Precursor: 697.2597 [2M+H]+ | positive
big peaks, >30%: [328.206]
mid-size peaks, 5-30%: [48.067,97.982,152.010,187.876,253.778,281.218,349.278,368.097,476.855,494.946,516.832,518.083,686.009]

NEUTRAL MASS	348.1256
FORMULA	C16H20N4O3S
PRECURSOR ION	C32H41N8O6S2+
RDBE	9
GROUPS	carboxylic acid; amide; piperidine; thiophene
SMILES	O=C(O)CCC1CCCCN1C(=O)c1cn(Cc2cccs2)nn1
INSTRUMENT	Bruker timsTOF Pro 2
COLLISION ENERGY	20/40/60 eV combined
CCS	241.0
